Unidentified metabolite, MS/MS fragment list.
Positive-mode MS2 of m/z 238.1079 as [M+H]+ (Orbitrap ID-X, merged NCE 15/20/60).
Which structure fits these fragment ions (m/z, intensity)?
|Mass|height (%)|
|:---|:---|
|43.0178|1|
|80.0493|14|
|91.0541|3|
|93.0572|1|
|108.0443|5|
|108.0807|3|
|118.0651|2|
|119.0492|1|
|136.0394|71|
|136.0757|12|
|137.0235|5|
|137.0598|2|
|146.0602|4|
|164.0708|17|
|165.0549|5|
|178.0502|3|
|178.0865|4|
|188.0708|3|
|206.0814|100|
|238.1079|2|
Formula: C12H15NO4
Smiles: CCOc1cc(NC(C)=O)ccc1C(=O)OC
Name: Ethopabate
